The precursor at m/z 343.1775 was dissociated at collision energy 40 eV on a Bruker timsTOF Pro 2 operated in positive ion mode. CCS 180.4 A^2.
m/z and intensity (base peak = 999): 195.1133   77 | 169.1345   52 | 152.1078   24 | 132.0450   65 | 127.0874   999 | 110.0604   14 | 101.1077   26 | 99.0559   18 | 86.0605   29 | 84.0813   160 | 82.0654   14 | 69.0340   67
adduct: [M+H]+
formula: C18H22N4O3
smiles: c1ccc2c(CNC(=O)N3CCC(NC(=O)C4CC4)CC3)noc2c1
